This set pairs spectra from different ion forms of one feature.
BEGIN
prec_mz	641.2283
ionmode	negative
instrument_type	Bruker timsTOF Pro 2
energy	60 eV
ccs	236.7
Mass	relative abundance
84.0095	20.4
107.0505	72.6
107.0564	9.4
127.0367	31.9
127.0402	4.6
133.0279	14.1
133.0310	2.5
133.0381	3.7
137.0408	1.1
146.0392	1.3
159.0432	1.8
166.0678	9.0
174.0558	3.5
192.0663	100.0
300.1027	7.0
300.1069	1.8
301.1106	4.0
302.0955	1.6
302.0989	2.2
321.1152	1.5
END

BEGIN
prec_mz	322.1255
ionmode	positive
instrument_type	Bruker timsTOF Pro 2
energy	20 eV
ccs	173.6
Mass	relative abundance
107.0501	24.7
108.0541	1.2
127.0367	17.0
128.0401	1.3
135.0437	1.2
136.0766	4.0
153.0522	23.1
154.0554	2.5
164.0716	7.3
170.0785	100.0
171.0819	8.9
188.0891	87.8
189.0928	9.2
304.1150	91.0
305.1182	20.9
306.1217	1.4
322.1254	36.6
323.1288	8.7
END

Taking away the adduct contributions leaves 321.1178 from 641.2283 as [2M-H]-, 321.1182 from 322.1255 as [M+H]+.
- Determine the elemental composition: C17H17F2NO3
- Peak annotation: from the [M+H]+ precursor, 304.1150 C17H16F2NO2+, 188.0891 C9H12F2NO+, 170.0785 C9H10F2N+, 153.0522 C9H7F2+, 127.0367 C7H5F2+
- What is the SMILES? O=C(Cc1cccc(O)c1)NCC(O)Cc1ccc(F)cc1F
